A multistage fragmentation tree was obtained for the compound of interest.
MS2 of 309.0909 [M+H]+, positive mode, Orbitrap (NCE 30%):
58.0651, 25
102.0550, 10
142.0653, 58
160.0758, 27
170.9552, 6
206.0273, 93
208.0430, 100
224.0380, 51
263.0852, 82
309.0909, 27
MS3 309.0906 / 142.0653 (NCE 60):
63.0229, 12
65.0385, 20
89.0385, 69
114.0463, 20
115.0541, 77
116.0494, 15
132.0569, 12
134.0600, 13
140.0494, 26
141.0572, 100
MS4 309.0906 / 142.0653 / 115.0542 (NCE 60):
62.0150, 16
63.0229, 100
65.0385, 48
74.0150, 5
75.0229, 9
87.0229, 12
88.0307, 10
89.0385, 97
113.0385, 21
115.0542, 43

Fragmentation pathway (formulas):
C14H17N2O4S+, minus C4H9NO4S gives C10H8N+, minus CHN gives C9H7+
Which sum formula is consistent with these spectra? C14H16N2O4S. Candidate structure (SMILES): Cc1cc(S(=O)(=O)N(C)C(C)C(=O)O)c2ncccc2c1. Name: (2S)-2-(N-methyl-6-methylquinoline-8-sulfonamido)propanoic acid.
